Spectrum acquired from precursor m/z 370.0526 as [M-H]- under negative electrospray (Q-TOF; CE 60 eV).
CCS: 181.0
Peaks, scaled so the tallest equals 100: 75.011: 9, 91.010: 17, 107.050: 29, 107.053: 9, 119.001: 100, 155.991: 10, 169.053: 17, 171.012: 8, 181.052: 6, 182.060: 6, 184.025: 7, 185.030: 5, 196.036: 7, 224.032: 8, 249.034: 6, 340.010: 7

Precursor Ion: C16H17ClNO5S-
Formula: C16H18ClNO5S
Rdbe: 8
Groups: methoxy; aniline nitrogen; sulfonamide; benzene ring; aryl chloride
Smiles: COc1cc(NS(=O)(=O)c2cc(C)ccc2OC)c(OC)cc1Cl
